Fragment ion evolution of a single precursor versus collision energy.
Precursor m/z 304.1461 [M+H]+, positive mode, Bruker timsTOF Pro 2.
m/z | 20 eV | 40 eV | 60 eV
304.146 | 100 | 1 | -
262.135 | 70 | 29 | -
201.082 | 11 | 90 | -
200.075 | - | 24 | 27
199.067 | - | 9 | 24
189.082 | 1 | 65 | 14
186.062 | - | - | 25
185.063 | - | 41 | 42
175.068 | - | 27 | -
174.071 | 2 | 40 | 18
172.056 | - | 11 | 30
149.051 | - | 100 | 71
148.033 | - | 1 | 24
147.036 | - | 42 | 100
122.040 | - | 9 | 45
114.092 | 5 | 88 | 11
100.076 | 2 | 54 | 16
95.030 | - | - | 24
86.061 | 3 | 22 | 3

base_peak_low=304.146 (C16H19FN3O2+); base_peak_high=147.036 (C8H4FN2+)
FORMULA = C16H18FN3O2
SMILES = CC(=O)N1CCOC2CCN(c3ccc(F)cc3C#N)CC21
